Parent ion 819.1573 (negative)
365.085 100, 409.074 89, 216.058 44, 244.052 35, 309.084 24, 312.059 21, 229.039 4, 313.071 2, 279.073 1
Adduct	[2M-H]-
Formula	C20H12F2N4O4
Fragments	365.085 C19H11F2N4O2-; 244.052 C15H6N3O-; 216.058 C11H7FN3O-
Smiles	O=C1CCC2(C(=O)O)N1c1ccc(F)cc1-c1nc(=O)c(-c3ccc(F)cc3)nn12
Instrument	Bruker timsTOF Pro 2
Collision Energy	stepped 20/40/60 eV
Ccs	270.6
